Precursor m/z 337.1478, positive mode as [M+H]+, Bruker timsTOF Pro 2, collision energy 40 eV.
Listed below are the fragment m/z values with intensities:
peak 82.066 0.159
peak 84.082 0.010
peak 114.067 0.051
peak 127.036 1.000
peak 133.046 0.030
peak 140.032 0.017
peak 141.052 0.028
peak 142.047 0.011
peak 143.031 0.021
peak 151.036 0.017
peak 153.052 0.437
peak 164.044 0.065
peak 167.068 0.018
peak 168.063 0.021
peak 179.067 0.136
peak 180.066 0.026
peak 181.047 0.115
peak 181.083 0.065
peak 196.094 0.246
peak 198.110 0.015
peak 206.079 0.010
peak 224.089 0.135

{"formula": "C16H18F2N4O2", "smiles": "Cc1nc(CNC(=O)N2CCCCC2c2ccc(F)cc2F)no1"}
